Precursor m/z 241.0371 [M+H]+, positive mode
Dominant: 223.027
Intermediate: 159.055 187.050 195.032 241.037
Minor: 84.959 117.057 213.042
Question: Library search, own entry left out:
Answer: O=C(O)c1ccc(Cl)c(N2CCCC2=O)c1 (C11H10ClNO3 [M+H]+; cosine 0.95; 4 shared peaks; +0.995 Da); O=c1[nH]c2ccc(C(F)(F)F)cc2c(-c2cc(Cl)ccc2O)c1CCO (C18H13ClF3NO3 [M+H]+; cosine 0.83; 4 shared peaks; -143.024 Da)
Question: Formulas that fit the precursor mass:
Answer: C8H11ClF2N2S (-0.5 ppm), C8H5FN4O4 (+1.4 ppm), C10H9ClN2O3 (-1.4 ppm); 8 CHNOPSFCl formulas within 5 ppm
Question: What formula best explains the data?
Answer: C10H9ClN2O3
Question: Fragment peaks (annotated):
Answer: 223.027 C10H8ClN2O2+; 195.032 C9H8ClN2O+; 187.050 C10H7N2O2+; 159.055 C9H7N2O+
Question: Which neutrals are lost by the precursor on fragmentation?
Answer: H2O (water) to 223.027, CH2O2 (formic acid (or H2O + CO)) to 195.032
Question: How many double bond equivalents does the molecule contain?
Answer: 7
Question: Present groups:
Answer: carboxylic acid, urea, benzene ring, aryl chloride
Question: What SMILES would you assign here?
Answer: O=C(O)c1ccc(Cl)c(N2CCNC2=O)c1
Question: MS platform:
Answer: Orbitrap ID-X
Question: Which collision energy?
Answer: NCE 30
